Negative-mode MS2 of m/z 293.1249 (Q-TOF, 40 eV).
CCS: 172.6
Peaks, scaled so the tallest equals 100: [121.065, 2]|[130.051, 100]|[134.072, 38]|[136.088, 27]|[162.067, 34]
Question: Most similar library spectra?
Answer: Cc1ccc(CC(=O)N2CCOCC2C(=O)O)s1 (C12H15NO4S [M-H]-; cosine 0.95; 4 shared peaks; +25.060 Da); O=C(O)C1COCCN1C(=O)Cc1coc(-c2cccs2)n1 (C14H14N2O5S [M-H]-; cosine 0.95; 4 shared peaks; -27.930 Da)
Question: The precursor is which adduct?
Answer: [M-H]-
Question: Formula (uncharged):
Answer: C13H18N4O4
Question: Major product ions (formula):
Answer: 162.067 C8H8N3O-, 136.088 C7H10N3-, 134.072 C7H8N3-, 130.051 C5H8NO3-
Question: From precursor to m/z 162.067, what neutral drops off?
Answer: C5H9NO3
Question: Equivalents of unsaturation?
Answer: 7
Question: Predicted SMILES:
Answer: Cn1nc(C2CC2)nc1CC(=O)N1CCOCC1C(=O)O
